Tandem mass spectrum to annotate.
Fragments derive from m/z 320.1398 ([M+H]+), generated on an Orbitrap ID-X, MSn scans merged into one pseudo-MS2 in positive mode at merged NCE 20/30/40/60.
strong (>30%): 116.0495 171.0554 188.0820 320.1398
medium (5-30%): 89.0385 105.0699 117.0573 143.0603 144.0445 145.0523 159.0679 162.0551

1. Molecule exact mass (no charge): 319.1321
2. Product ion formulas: 188.0820 C10H10N3O+; 171.0554 C10H7N2O+; 116.0495 C8H6N+
3. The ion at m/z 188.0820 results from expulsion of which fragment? C9H8O
4. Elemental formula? C19H17N3O2
5. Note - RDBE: 13
6. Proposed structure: O=C(CCc1ccccc1)NN=Cc1ccc2cccc(O)c2n1
